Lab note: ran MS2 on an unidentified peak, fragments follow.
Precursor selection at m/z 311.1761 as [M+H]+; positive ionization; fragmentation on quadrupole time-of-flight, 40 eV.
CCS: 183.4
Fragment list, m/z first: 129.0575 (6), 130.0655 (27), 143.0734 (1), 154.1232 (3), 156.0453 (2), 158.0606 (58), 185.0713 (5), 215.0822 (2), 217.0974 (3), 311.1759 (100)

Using [M+H]+, the arithmetic 311.1761 - 1.0073 gives 310.1688 Da for M.
Considering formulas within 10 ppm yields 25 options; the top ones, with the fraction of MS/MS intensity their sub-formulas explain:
C19H22N2O2 +2.2 ppm, 100%
C14H23ClN6 +5.0 ppm, 95%
C12H19FN8O +7.2 ppm, 89%
Chosen: C19H22N2O2. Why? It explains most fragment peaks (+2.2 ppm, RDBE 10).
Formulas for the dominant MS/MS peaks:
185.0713 C11H9N2O+, loss of C8H14O
158.0606 C10H8NO+, loss of C9H15NO
130.0655 C9H8N+, loss of C10H15NO2
129.0575 C9H7N+, loss of C10H16NO2
Q: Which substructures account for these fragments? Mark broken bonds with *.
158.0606 *C(=O)c1ccc2ncccc2c1
130.0655 *c1ccc2ncccc2c1
129.0575 *c1ccc2ncccc2c1
The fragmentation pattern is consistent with O=C(c1ccc2ncccc2c1)N1CCOC2(CCCCC2)C1, formula C19H22N2O2.
